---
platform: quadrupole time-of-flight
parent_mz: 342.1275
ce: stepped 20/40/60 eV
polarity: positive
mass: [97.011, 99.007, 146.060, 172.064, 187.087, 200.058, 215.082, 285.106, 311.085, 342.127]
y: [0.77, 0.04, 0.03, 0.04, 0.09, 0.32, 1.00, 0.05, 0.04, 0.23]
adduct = [M+H]+
formula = C18H19N3O2S
smiles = Cn1cc(C(=O)N(C)Cc2ccsc2)c(-c2ccccc2OC)n1
